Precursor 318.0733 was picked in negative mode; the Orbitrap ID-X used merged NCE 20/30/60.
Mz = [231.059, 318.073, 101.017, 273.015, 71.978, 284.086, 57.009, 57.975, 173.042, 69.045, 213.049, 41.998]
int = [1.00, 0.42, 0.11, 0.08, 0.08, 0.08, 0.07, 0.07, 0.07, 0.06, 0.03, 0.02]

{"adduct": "[M-H]-", "candidate_formulas": "C14H13N3O6 (+0.4 ppm), C13H19FNO3PS (-0.5 ppm), C15H17N3OS2 (-2.3 ppm), C11H17ClF3NO4 (+2.4 ppm), C10H17F3NO5P (+2.9 ppm); 34 CHNOPSFCl formulas within 5 ppm", "formula": "C15H17N3OS2", "fragments": "273.015 C13H9N2OS2-, 231.059 C12H11N2OS-, 101.017 C3H5N2S-", "smiles": "c1ccc(-c2c(C(=O)NNC(=S)NCC)csc2C)cc1"}
